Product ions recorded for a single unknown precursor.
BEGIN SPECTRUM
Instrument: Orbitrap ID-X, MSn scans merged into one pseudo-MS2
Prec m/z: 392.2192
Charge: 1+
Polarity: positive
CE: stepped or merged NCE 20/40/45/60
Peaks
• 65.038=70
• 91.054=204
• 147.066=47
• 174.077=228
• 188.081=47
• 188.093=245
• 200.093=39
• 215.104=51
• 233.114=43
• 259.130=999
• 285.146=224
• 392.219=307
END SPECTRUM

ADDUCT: [M+H]+
NEUTRAL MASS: 391.2121
PRECURSOR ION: C21H26N7O+
FRAGMENTS: 285.146 C14H17N6O+, 259.130 C12H15N6O+, 188.093 C9H10N5+, 174.077 C8H8N5+, 91.054 C7H7+
FORMULA: C21H25N7O
RDBE: 13
GROUPS: tertiary amine; benzene ring; piperazine; morpholine; pyrimidine
SMILES: c1ccc(CN2CCN(c3nc(N4CCOCC4)c4nccnc4n3)CC2)cc1
